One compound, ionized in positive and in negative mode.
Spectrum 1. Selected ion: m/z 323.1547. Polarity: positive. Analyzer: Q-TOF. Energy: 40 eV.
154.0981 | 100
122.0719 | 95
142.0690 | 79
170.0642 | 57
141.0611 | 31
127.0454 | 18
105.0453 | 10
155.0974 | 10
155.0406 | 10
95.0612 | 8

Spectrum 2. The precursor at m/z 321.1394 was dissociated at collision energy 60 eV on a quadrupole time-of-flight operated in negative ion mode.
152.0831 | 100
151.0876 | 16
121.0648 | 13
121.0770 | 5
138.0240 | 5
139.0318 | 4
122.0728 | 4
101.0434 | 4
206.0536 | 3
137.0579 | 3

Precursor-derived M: 322.1474 from 323.1547 as [M+H]+; 322.1467 from 321.1394 as [M-H]-.
Candidate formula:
C15H22N4O2S
What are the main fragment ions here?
from the [M+H]+ precursor, 170.0642 C8H12NOS+; 154.0981 C7H12N3O+; 142.0690 C7H12NS+; 141.0611 C7H11NS+; 122.0719 C6H8N3+
Tentative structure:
COCc1nc(C)cc(NC(CO)c2csc(C(C)C)n2)n1
